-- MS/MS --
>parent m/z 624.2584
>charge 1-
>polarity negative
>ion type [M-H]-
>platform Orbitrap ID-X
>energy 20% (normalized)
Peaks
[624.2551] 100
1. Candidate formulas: C33H35N7O6 (+1.3 ppm), C31H45FNO7PS (+2.9 ppm), C32H43Cl2F6N (-3.2 ppm), C30H45ClN3O7P (-4.3 ppm); 279 CHNOPSFCl formulas within 5 ppm
2. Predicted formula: C33H35N7O6
